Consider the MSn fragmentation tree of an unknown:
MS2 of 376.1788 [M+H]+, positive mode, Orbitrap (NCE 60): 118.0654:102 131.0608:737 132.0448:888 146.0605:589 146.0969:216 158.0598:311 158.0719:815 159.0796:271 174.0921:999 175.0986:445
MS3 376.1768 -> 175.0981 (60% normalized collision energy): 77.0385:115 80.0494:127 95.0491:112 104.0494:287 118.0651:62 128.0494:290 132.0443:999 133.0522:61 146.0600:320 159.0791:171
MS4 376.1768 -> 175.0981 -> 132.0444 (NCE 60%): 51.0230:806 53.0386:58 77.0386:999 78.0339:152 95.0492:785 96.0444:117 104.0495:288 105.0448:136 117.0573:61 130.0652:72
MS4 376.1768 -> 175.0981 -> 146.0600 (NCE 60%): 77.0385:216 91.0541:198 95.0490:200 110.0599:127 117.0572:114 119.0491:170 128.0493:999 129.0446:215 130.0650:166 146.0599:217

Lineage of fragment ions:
C21H22N5O2+ -(C12H11NO2)-> C9H11N4+
{"formula": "C21H21N5O2", "smiles": "O=C(CCC1Cc2ccccc2NC1=O)NCc1ccc(-n2ccnc2)nc1"}
